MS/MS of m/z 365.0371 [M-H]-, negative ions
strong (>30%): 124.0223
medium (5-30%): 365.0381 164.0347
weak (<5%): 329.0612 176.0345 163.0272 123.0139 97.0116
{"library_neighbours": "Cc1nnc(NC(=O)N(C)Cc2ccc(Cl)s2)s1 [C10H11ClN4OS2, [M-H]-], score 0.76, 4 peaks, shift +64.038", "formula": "C16H15ClN2O4S", "precursor_ion": "C16H14ClN2O4S-", "smiles": "CN(Cc1ccc(Cl)s1)C(=O)COc1cccc2c1NC(=O)CO2", "instrument": "Bruker timsTOF Pro 2", "collision_energy": "20 eV", "ccs": "181.2"}
